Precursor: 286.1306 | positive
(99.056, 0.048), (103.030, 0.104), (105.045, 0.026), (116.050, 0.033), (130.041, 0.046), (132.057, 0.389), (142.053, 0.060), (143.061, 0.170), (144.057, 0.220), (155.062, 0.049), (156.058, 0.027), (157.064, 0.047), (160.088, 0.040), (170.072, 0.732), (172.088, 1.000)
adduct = [M+H]+
neutral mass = 285.1226
formula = C14H15N5O2
precursor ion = C14H16N5O2+
fragments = 172.088 C10H10N3+, 170.072 C10H8N3+, 155.062 C10H7N2+, 144.057 C8H6N3+, 143.061 C9H7N2+, 142.053 C9H6N2+, 132.057 C7H6N3+, 103.030 C6H3N2+
smiles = Cn1cc(OC2CN(c3ccc(C#N)cn3)CC2O)cn1
instrument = Bruker timsTOF Pro 2
collision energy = 40 eV
ccs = 174.2
